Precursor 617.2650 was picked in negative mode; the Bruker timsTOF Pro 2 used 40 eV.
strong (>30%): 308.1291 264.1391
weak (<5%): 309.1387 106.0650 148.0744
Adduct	[2M-H]-
Formula	C19H19NO3
Smiles	O=C(CC1CCc2ccccc21)NCc1cccc(C(=O)O)c1
